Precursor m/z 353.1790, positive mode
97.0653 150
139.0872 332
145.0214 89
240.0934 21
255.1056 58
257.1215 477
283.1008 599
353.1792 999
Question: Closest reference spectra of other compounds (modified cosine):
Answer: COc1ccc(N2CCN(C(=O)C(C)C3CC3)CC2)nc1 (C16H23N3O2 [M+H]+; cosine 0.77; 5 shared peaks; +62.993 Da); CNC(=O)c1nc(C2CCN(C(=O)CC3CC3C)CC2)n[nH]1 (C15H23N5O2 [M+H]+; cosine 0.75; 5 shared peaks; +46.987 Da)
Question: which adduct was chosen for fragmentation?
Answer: [M+H]+
Question: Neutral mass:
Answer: 352.1711
Question: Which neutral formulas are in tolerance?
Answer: C20H24N4S (-1.3 ppm), C14H23F3N4O3 (-1.4 ppm), C17H22F2N4O2 (+1.8 ppm), C19H29ClN2S (-6.5 ppm), C13H18F2N10 (+9.4 ppm); 52 CHNOPSFCl formulas within 10 ppm
Question: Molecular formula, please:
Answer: C17H22F2N4O2
Question: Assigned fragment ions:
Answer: 283.1008 C12H13F2N4O2+; 257.1215 C11H15F2N4O+; 255.1056 C11H13F2N4O+; 145.0214 C5H3F2N2O+; 97.0653 C6H9O+
Question: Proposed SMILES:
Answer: FC(F)c1cc(C(=O)N2C3CCC2CN(C(=O)CC2(C)CC2)C3)n[nH]1
Question: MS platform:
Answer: Bruker timsTOF Pro 2
Question: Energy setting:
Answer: 20 eV
Question: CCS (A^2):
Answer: 186.3
